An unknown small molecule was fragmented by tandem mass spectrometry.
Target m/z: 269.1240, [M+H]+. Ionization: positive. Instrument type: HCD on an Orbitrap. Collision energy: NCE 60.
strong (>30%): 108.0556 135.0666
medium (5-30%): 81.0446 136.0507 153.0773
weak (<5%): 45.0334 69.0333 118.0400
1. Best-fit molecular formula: C11H16N4O4
2. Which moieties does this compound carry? alcohol, imidazole
3. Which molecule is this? pentostatin
4. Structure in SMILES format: OCC1OC(n2cnc3c2NC=NCC3O)CC1O
5. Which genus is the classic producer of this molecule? Streptomyces
